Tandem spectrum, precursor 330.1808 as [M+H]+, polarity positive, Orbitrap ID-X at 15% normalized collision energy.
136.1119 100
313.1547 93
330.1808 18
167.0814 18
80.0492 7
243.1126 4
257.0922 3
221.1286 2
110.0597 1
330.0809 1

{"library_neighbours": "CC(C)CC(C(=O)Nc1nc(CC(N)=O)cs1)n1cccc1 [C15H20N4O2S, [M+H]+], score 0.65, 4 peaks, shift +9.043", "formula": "C18H23N3O3", "smiles": "COc1ccc(C(N)=O)cc1NC(=O)C(CC(C)C)n1cccc1"}
